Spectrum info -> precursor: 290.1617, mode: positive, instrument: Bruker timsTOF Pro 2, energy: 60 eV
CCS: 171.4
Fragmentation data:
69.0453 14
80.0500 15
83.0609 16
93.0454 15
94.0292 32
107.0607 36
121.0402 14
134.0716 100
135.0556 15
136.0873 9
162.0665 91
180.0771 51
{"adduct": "[M+H]+", "formula": "C14H19N5O2", "smiles": "CCOC(=O)c1cnc(NCCn2ccnc2C)nc1C"}
